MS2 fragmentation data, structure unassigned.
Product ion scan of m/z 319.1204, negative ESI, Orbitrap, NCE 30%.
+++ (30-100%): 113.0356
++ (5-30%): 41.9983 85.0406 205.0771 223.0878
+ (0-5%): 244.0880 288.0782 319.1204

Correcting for [M-H]-, the parent compound comes out at 319.1204 + 1.0073 = 320.1277 Da.
5 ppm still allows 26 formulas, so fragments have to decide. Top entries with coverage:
C9H18FN8O2P +0.7 ppm, 100%
C18H16N4O2 +1.1 ppm, 100%
C10H17F5N4O2 +1.6 ppm, 100%
C10H20N6O4S +3.1 ppm, 95%
Result: C18H16N4O2 (+1.1 ppm, RDBE 13). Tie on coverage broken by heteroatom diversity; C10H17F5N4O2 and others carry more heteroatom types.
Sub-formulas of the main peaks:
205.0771 C14H9N2-, loss of C4H6N2O2
113.0356 C4H5N2O2-, loss of C14H10N2
85.0406 C3H5N2O-, loss of C15H10N2O
41.9983 CNO-, loss of C17H15N3O; cyanate
Fragment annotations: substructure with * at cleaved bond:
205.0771 *c1cc(-c2ccccn2)nc2ccccc12
113.0356 *C(=O)NCC(=O)NC
85.0406 *NCC(=O)NC
Identified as CNC(=O)CNC(=O)c1cc(-c2ccccn2)nc2ccccc12 (molecular formula C18H16N4O2).
